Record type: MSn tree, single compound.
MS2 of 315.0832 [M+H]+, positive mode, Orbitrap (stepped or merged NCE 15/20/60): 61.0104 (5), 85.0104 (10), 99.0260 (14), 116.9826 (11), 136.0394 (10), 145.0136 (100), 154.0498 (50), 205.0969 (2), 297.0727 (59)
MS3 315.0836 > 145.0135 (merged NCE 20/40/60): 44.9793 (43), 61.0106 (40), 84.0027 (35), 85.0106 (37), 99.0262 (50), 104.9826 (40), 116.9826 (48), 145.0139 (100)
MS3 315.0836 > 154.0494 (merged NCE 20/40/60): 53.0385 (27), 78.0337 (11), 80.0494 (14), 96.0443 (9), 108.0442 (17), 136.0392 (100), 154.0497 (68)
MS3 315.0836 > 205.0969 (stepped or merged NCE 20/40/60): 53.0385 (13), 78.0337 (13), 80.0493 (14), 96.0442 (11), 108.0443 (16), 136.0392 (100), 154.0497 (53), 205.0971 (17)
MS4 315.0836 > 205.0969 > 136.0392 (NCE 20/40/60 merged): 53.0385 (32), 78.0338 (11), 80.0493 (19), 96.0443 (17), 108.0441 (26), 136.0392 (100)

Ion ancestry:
C13H19N2O3S2+ -(C7H10N2O3)-> C6H9S2+
C13H19N2O3S2+ -(C2H6OS2)-> C11H13N2O2+ -(C4H7N)-> C7H6NO2+
Question: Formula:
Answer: C13H18N2O3S2
Question: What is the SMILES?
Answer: Cn1cccc(C(=O)NCC2(O)CSCCSC2)c1=O
